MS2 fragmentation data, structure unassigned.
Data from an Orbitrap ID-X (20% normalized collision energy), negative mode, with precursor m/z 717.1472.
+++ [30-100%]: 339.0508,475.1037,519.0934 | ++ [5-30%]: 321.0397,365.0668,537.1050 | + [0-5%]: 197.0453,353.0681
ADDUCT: [M-H]-
FORMULA: C36H30O16
SMILES: C1(C(=O)OC(Cc2ccc(O)c(O)c2)C(=O)O)=Cc2cc(O)c(O)cc2C(c2ccc(O)c(O)c2)C1C(=O)OC(Cc1ccc(O)c(O)c1)C(=O)O
NAME: Rabdosiin
REPORTED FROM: Arnebia euchroma, Salvia yunnanensis, Lithospermum erythrorhizon and 1 more
